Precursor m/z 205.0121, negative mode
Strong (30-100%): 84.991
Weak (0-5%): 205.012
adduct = [M-H]-
formula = C8H5F3O3
smiles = O=C(O)c1ccccc1OC(F)(F)F
name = 2-(Trifluoromethoxy)benzoic acid
instrument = Orbitrap ID-X
collision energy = 15% (normalized)
